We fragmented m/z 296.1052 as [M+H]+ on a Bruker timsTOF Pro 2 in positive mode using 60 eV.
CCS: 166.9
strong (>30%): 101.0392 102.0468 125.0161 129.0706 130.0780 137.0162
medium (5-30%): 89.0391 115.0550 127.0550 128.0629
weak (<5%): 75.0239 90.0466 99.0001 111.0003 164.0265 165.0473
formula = C15H18ClNO3
groups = carboxylic acid, amide, benzene ring, aryl chloride
smiles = CC(CC(=O)O)NC(=O)C1(c2ccc(Cl)cc2)CCC1
